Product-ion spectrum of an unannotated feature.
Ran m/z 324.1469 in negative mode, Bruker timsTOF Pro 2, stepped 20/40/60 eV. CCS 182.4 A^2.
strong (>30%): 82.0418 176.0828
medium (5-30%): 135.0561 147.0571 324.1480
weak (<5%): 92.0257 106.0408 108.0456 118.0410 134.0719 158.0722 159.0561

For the [M-H]- case the neutral comes to 324.1469 + 1.0073 = 325.1542 Da.
Formula: C17H19N5O2, +0.9 ppm, RDBE 11 (one of 30 candidates at 10 ppm).
Key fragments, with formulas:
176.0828 C9H10N3O-, loss of C8H8N2O
159.0561 C9H7N2O-, loss of C8H11N3O
147.0571 C8H7N2O-, loss of C9H11N3O
135.0561 C7H7N2O-, loss of C10H11N3O
82.0418 C3H4N3-, loss of C14H14N2O2
The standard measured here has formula C17H19N5O2 and structure Cc1ccc(Cn2nccc2NC(=O)NC(C)c2ccncc2)o1.
